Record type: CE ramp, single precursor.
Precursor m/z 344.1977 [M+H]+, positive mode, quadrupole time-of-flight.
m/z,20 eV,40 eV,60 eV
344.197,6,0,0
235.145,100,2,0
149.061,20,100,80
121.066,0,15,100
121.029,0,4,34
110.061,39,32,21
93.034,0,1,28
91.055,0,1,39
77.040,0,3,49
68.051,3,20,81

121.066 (C8H9O+) becomes the base peak at high energy, while 235.145 (C13H19N2O2+) holds that role at low energy.
formula: C19H25N3O3
smiles: CCOc1cccc(C(=O)N2CCN(Cc3c(C)noc3C)CC2)c1
